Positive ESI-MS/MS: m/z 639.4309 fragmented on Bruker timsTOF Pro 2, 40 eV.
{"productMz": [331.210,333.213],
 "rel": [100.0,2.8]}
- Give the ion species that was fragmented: [2M+Na]+
- What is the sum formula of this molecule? C16H28N4O2
